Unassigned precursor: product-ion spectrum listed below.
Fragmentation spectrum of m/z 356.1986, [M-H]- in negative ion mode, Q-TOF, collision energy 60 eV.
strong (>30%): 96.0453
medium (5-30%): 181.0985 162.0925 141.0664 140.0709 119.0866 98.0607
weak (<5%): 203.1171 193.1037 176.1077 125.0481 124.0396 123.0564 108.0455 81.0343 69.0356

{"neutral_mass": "357.2052", "precursor_ion": "C20H26N3O3-", "fragments": "140.0709 C7H10NO2-; 98.0607 C5H8NO-; 96.0453 C5H6NO-", "formula": "C20H27N3O3", "rdbe": "9", "groups": "amide; lactam; benzene ring; pyrrolidine", "name": "(2R)-6-oxo-N-[(3S)-1-(4-propylbenzoyl)pyrrolidin-3-yl]piperidine-2-carboxamide", "smiles": "CCCc1ccc(C(=O)N2CCC(NC(=O)C3CCCC(=O)N3)C2)cc1"}
